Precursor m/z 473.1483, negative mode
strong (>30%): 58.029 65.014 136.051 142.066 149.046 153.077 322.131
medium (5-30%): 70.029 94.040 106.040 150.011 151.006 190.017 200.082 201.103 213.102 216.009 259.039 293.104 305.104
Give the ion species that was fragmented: [M-H]-
Identify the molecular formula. C25H23ClN6O2
Which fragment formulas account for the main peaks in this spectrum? 322.131 C17H16N5O2-, 149.046 C6H5N4O-, 58.029 C2H4NO-
Rings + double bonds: 17
Which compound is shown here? 4-[7-(4-CHLOROPHENYL)-8-OXO-7H,8H-[1,2,4]TRIAZOLO[4,3-A]PYRAZIN-3-YL]-N-[2-(1H-INDOL-3-YL)ETHYL]BUTANAMIDE
Can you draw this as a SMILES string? O=C(CCCc1nnc2c(=O)n(-c3ccc(Cl)cc3)ccn12)NCCc1c[nH]c2ccccc12
Instrument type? Orbitrap ID-X
CE: NCE 60
